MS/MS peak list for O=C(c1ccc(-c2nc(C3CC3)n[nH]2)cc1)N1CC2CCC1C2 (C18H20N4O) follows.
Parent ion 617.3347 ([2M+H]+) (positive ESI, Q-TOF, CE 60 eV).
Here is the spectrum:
strong (>30%): 309.1721 [C18H21N4O+]
medium (5-30%): 212.0830 [C12H10N3O+]
weak (<5%): 124.0767 [C7H10NO+]
Collision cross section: 258.9
